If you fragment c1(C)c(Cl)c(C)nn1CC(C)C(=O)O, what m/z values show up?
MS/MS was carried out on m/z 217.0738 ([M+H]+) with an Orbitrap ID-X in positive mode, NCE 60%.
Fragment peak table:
strong (>30%): 41.0384 [C3H5+] 69.0332 [C4H5O+]
medium (5-30%): 42.0337 45.0333 [C2H5O+] 59.0489 [C3H7O+] 80.0491 [C5H6N+] 81.0570 102.0102 116.0258 131.0367 [C5H8ClN2+] 143.0368 [C6H8ClN2+]
weak (<5%): 43.0177 [C2H3O+] 48.9838 54.0336 74.9994 95.0488
